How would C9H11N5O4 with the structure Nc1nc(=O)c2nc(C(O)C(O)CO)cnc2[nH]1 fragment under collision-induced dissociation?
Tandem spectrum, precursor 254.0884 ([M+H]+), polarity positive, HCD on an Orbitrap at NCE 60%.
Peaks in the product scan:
106.0397, int 48; 124.0504, int 58; 133.0508, int 54; 147.0663, int 48; 163.0614, int 100; 165.0645, int 45; 177.0647, int 59; 193.0596, int 67
